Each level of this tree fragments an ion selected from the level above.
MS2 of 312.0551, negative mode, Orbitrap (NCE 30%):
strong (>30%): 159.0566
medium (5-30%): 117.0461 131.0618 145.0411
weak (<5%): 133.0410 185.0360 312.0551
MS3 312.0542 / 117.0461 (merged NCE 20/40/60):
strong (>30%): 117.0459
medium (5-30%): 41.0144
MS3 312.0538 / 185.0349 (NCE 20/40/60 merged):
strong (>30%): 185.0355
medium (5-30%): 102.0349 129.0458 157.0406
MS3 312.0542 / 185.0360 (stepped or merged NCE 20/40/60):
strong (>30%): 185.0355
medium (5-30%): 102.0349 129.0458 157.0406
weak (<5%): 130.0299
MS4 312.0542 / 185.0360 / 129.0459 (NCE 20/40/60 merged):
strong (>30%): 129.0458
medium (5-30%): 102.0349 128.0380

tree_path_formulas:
C16H11ClN3O2-, minus C9H6ClNO2 gives C7H5N2-
C16H11ClN3O2-, minus C6H6ClN gives C10H5N2O2-, minus C2O2 gives C8H5N2-
Question: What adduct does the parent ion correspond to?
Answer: [M-H]-
Question: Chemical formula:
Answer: C16H12ClN3O2
Question: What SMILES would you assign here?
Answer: O=C(Cn1c(=O)cnc2ccccc21)Nc1ccc(Cl)cc1
